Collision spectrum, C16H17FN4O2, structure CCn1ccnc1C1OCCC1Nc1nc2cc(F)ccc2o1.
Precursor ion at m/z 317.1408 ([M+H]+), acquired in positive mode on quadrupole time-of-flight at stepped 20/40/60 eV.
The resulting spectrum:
++, 5–30 %: 299.1301 [C16H16FN4O+], 203.0617 [C11H8FN2O+], 147.0922 [C9H11N2+], 137.1078 [C8H13N2+], 137.0713 [C7H9N2O+], 135.0921 [C8H11N2+], 132.0684 [C8H8N2+], 123.0557 [C6H7N2O+], 119.0608 [C7H7N2+], 109.0762 [C6H9N2+], 97.0762 [C5H9N2+], 95.0243 [C4H3N2O+], 81.0448 [C4H5N2+], 69.0449 [C3H5N2+]. +++, > 30 %: 317.1411 [C16H18FN4O2+], 165.1028 [C9H13N2O+].
CCS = 170.1
